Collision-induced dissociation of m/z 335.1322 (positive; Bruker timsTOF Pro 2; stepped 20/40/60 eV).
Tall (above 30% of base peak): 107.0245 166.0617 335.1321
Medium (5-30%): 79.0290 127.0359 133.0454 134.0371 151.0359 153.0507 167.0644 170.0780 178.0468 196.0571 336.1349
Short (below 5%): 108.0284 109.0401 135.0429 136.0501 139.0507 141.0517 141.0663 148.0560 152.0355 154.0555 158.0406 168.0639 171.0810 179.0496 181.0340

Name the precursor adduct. [M+H]+
Neutral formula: C16H16F2N4O2
What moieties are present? methoxy, urea, benzene ring, pyrimidine, aryl fluoride
Identify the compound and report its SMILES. COCc1cc(NC(=O)N2CCc3c(F)cc(F)cc3C2)ncn1
